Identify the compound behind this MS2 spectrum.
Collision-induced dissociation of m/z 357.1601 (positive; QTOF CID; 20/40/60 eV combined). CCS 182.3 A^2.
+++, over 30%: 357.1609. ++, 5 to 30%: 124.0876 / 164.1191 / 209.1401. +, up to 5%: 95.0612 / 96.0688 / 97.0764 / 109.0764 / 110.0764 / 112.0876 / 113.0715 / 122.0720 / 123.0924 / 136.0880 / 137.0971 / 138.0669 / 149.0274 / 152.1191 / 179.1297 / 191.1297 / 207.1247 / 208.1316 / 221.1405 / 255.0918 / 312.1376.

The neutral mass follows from [M+H]+ as 357.1601 - 1.0073 = 356.1528 Da.
10 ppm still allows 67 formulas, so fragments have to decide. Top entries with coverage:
C13H18F2N8O2 +2.1 ppm, 100%
C15H24N4O4S +2.8 ppm, 100%
C13H21FN8OS -4.2 ppm, 99%
C18H20F4N2O +4.6 ppm, 99%
Fragment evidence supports C15H24N4O4S and C13H18F2N8O2 equally; accepted formula C15H24N4O4S at +2.8 ppm with RDBE 6.
So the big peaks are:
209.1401 C10H17N4O+, loss of C5H8O3S
207.1247 C10H15N4O+, loss of C5H10O3S
179.1297 C9H15N4+, loss of C6H10O4S
164.1191 C9H14N3+, loss of C6H11NO4S
136.0880 C7H10N3+, loss of C8H15NO4S
124.0876 C6H10N3+, loss of C9H15NO4S
122.0720 C6H8N3+, loss of C9H17NO4S
113.0715 C5H9N2O+, loss of C10H16N2O3S
Rough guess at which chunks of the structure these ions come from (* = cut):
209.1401 *NC1CCCN(c2cc(C)nn2C)C1=O
207.1247 *NC1CCCN(c2cc(C)nn2C)C1=O
136.0880 *CCN(*)c1cc(C)nn1C
124.0876 *CN(*)c1cc(C)nn1C
We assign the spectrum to N-[1-(1,3-dimethyl-1H-pyrazol-5-yl)-2-oxopiperidin-3-yl]-1-(oxolan-3-yl)methanesulfonamide, formula C15H24N4O4S, SMILES Cc1cc(N2CCCC(NS(=O)(=O)CC3CCOC3)C2=O)n(C)n1.
